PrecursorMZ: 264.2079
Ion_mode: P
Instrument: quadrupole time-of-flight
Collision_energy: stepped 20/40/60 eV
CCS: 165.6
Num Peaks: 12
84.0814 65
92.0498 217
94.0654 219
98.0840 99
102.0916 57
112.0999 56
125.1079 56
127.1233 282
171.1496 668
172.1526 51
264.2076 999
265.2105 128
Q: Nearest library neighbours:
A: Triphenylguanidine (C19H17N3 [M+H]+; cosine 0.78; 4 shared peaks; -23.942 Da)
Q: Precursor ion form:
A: [M+H]+
Q: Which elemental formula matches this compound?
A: C15H25N3O
Q: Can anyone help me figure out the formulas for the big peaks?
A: 171.1496 C9H19N2O+; 127.1233 C7H15N2+; 94.0654 C6H8N+
Q: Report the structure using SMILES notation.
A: CCC1CN(Cc2cccnc2)CCN1CC(C)O
